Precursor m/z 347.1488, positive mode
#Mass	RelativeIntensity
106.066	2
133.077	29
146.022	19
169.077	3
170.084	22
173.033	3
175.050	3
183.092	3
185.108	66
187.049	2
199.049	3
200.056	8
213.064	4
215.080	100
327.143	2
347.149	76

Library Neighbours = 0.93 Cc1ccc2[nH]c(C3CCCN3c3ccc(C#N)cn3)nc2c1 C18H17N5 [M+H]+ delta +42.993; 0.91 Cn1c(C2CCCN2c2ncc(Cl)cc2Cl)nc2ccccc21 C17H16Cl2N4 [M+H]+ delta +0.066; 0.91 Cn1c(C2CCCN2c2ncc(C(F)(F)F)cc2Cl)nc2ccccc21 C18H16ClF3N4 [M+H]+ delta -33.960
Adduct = [M+H]+
Neutral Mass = 346.1405
Formula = C18H17F3N4
Fragments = 215.080 C10H10F3N2+; 185.108 C12H13N2+; 133.077 C8H9N2+
Groups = benzene ring; pyridine; pyrrolidine; imidazole; trifluoromethyl
Smiles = Cc1ccc2[nH]c(C3CCCN3c3ccc(C(F)(F)F)cn3)nc2c1
Instrument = Bruker timsTOF Pro 2
Collision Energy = 20/40/60 eV combined
Ccs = 181.4
